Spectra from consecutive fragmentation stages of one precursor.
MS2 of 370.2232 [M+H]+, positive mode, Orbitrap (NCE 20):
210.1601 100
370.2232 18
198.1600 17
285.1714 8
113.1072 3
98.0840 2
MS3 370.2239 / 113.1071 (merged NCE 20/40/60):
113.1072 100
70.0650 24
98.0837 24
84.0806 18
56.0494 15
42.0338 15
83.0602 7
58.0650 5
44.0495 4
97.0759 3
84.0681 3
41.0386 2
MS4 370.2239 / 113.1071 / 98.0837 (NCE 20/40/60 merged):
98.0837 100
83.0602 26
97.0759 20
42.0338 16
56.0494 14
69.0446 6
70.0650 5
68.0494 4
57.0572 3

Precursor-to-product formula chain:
C20H28N5O2+, minus C14H15N3O2 gives C6H13N2+, minus CH3 gives C5H10N2+
FORMULA: C20H27N5O2
SMILES: c1(CCN2CCN(C(C)C(=O)NC3CC3)CC2)nc(-c2ccccc2)no1
